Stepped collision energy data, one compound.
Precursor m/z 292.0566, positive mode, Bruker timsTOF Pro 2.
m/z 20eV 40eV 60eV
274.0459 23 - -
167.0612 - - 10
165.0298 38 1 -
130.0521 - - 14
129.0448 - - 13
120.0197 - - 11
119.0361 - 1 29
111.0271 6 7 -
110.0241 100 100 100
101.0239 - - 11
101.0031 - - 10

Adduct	[M+H]+
Fragments	274.0459 C12H8N3O5+, 165.0298 C7H5N2O3+, 110.0241 C5H4NO2+, 101.0031 C7HO+
Formula	C12H9N3O6
Smiles	Cc1cc(C(=O)Nc2cc(C(=O)O)cc([N+](=O)[O-])c2)no1
